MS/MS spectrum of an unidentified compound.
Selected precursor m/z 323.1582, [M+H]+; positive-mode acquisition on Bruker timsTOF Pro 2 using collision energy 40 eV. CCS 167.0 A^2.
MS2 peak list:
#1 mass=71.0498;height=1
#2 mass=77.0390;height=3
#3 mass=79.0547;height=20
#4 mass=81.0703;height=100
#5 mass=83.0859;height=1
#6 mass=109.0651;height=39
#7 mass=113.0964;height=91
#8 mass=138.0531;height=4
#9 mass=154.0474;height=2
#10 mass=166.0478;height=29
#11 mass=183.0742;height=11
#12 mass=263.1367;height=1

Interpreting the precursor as [M+H]+ gives M = 323.1582 - 1.0073, i.e. 322.1509 Da.
Elemental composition C14H21F3N2O3 (+1.5 ppm, RDBE 4), picked from 40 formulas within 10 ppm.
Fragment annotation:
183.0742 C6H10F3N2O+, loss of C8H12O2
166.0478 C6H7F3NO+, loss of C8H15NO2
138.0531 C5H7F3N+, loss of C9H15NO3
113.0964 C7H13O+, loss of C7H9F3N2O2
109.0651 C7H9O+, loss of C7H13F3N2O2
81.0703 C6H9+, loss of C8H13F3N2O3
79.0547 C6H7+, loss of C8H15F3N2O3
This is (3S,4S)-1-(1-methoxycyclohexanecarbonyl)-4-(trifluoromethyl)pyrrolidine-3-carboxamide (C14H21F3N2O3): COC1(C(=O)N2CC(C(N)=O)C(C(F)(F)F)C2)CCCCC1
